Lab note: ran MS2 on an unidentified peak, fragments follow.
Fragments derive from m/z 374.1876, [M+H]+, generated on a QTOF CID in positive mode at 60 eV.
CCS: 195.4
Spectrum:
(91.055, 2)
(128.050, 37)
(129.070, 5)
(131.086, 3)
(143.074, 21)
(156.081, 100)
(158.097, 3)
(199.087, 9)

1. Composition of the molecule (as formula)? C23H23N3O2
2. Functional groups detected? urea, benzene ring, pyridine, pyrrolidine
3. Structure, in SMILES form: O=C(NCCc1ccc2ccccc2n1)N1CCC2(C1)OCc1ccccc12
